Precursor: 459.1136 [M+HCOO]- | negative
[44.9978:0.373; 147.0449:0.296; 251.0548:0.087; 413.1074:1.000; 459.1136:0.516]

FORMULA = C18H22O11
FRAGMENTS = 413.1074 C18H21O11-; 251.0548 C12H11O6-; 147.0449 C9H7O2-; 44.9978 CHO2-
CLASS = Organooxygen compounds / Carbohydrates and carbohydrate conjugates
NP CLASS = Terpenoids > Monoterpenoids > Iridoids monoterpenoids
SMILES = CC(=O)OCC1=CC2OC(=O)C3=COC(OC4OC(CO)C(O)C(O)C4O)C1C32
NAME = Asperuloside
REPORTED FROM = Morinda citrifolia, Paederia scandens, Paederia foetida, Galium mollugo, among others
INSTRUMENT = Orbitrap ID-X
COLLISION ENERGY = 15% (normalized)
